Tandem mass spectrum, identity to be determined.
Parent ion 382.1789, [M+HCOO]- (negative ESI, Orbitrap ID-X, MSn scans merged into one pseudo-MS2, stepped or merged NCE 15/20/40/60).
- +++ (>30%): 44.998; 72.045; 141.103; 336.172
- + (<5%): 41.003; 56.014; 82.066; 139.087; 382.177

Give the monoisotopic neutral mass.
337.1802
Best-matching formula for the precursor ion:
C18H25FN3O5-
Identify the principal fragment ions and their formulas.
336.172 C17H23FN3O3-; 141.103 C7H13N2O-; 72.045 C3H6NO-
The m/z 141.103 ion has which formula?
C7H13N2O-
What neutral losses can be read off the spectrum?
CH2O2 (formic acid from the adduct) to 336.172
What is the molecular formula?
C17H24FN3O3
Rings/DBs:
7
Predicted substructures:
amide; urea; benzene ring; piperidine; aryl fluoride
What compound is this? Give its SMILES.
CCOc1ccc(CNC(=O)N2CCCC(C(=O)NC)C2)cc1F
